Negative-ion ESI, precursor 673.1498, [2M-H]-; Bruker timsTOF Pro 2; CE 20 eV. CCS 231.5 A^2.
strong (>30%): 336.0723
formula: C16H16FNO4S
rdbe: 9
